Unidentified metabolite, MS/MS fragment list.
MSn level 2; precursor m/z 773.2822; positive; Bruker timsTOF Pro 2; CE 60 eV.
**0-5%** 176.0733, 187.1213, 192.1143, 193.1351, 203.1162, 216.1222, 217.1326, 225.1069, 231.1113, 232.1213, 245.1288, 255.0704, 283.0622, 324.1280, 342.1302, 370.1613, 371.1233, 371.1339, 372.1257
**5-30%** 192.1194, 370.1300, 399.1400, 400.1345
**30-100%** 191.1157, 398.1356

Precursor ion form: [2M+Na]+
Neutral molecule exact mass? 375.1462
Provide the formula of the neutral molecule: C18H22ClN5O2
Anyone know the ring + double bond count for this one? 10
List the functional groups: amide; benzene ring; piperidine; aryl chloride
Molecular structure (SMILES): CCNC(=O)CC1CCCCN1C(=O)c1cn(-c2cccc(Cl)c2)nn1
Molecule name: 2-{1-[1-(3-chlorophenyl)-1H-1,2,3-triazole-4-carbonyl]piperidin-2-yl}-N-ethylacetamide
